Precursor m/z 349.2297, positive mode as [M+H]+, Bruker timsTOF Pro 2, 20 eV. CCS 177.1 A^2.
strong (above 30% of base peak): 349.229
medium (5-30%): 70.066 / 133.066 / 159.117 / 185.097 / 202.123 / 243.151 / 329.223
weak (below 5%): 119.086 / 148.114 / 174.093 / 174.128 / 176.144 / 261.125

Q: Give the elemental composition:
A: C20H29FN2O2
Q: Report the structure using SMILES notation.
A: c1(C)cccc(C)c1C1CCCN1C(=O)NCC1(CF)CCOCC1
